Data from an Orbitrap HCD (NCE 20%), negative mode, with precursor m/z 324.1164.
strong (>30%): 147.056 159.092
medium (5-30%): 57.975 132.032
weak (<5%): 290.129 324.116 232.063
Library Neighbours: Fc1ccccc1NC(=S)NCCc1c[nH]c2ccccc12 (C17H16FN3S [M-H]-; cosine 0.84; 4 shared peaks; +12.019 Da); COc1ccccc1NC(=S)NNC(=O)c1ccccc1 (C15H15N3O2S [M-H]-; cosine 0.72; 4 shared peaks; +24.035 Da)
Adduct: [M-H]-
Formula: C18H19N3OS
Fragments: 159.092 C10H11N2-, 57.975 CNS-
Groups: methoxy; aniline nitrogen; benzene ring; indole
Smiles: COc1ccc(NC(=S)NCCc2c[nH]c3ccccc23)cc1
